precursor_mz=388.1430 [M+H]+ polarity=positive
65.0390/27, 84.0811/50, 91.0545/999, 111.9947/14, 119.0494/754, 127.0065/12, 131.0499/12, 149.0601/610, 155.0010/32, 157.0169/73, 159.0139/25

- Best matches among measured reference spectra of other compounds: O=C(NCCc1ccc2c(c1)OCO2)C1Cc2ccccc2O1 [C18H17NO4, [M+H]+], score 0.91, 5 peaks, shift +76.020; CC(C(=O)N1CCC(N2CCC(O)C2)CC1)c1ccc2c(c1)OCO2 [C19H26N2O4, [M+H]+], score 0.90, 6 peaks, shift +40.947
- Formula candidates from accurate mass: C20H22ClN3O3 (+1.9 ppm), C19H22N3O4P (+2.4 ppm), C11H26N5O6PS (+4.1 ppm), C14H27ClFN3O4S (-9.7 ppm); 110 CHNOPSFCl formulas within 10 ppm
- Formula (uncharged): C20H22ClN3O3
- Which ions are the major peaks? 157.0169 C6H6ClN2O+; 155.0010 C6H4ClN2O+; 149.0601 C9H9O2+; 119.0494 C8H7O+; 91.0545 C7H7+; 84.0811 C5H10N+
- SMILES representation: CC(Nc1ncc(C(=O)N2CCCCC2)cc1Cl)c1ccc2c(c1)OCO2
- Which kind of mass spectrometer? Bruker timsTOF Pro 2
- Collision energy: 60 eV
- CCS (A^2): 197.2
